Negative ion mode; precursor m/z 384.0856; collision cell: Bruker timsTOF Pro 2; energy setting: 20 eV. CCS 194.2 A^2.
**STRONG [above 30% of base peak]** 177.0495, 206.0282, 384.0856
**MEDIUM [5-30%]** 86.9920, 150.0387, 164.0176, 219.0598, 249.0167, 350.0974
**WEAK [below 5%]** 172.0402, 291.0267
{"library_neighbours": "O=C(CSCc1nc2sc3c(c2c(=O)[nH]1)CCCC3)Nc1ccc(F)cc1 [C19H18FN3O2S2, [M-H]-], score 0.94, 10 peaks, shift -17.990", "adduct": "[M-H]-", "formula": "C19H19N3O2S2", "smiles": "O=C(CSCc1nc2sc3c(c2c(=O)[nH]1)CCCC3)Nc1ccccc1"}
